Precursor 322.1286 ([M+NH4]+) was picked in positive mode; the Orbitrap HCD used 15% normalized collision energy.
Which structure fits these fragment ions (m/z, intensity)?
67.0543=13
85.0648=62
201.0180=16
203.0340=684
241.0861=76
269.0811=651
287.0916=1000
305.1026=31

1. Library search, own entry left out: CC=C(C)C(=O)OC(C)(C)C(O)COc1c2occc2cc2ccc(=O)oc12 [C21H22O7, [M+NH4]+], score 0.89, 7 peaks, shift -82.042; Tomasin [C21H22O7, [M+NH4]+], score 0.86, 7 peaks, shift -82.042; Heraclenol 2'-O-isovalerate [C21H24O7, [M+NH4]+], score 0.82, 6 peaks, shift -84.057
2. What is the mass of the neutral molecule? 304.0947
3. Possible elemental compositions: C16H16O6 (+0.3 ppm), C9H16N6O4S (-2.0 ppm), C8H19F2N4O2PS (+4.4 ppm); 30 CHNOPSFCl formulas within 5 ppm
4. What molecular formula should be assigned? C16H16O6
5. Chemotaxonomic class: Furanocoumarins
6. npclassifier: Shikimates and Phenylpropanoids; Coumarins
7. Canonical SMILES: c1cc2cc3ccc(=O)oc3c(OCC(O)C(C)(C)O)c2o1
8. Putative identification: Heraclenol
